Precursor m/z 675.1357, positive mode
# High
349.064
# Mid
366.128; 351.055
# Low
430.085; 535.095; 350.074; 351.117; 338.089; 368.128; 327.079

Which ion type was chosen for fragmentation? [2M+Na]+
neutral_monoisotopic_mass: 326.0737
Identify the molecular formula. C14H15FN2O4S
Proposed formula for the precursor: C28H30F2N4NaO8S2+
Instrument: Bruker timsTOF Pro 2
Energy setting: 20 eV
CCS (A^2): 237.5
